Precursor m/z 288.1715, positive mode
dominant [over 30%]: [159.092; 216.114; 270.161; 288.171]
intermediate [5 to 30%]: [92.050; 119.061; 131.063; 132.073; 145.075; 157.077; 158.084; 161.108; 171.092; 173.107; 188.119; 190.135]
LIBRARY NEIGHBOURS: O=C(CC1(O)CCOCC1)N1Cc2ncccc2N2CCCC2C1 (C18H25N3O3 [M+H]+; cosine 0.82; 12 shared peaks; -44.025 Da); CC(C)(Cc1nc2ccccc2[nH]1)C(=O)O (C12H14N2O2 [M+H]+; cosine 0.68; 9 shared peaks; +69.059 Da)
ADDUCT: [M+H]+
NEUTRAL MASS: 287.1634
CANDIDATE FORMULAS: C13H22FN3O3 (-1.0 ppm), C16H21N3O2 (+2.9 ppm), C15H26ClNO2 (-3.4 ppm), C11H21F4N3O (+7.5 ppm); 15 CHNOPSFCl formulas within 10 ppm
FORMULA: C16H21N3O2
FRAGMENTS: 270.161 C16H20N3O+; 216.114 C12H14N3O+; 190.135 C11H16N3+; 173.107 C11H13N2+; 159.092 C10H11N2+
SMILES: O=C(C(O)C1CC1)N1Cc2ncccc2N2CCCC2C1
INSTRUMENT: Bruker timsTOF Pro 2
COLLISION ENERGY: stepped 20/40/60 eV
CCS: 164.4
